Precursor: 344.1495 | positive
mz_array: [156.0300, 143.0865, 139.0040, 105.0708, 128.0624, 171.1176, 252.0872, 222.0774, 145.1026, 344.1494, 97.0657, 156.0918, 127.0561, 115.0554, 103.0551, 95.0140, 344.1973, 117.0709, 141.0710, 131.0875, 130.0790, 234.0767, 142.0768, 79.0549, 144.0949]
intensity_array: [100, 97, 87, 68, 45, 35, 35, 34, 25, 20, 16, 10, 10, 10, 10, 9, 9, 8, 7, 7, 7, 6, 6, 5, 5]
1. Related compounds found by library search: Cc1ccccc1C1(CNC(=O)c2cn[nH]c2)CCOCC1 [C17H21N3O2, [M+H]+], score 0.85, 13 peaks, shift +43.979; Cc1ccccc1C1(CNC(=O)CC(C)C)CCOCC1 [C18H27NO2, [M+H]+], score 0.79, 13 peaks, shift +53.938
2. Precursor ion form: [M+H]+
3. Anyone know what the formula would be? C19H21NO5
4. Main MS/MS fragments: 156.0300 C6H6NO4+; 143.0865 C11H11+; 139.0040 C6H3O4+; 128.0624 C10H8+; 105.0708 C8H9+
5. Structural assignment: Cc1ccccc1C1(CNC(=O)c2ccc(C(=O)O)o2)CCOCC1
6. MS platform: Bruker timsTOF Pro 2
7. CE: stepped 20/40/60 eV
8. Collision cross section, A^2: 204.4
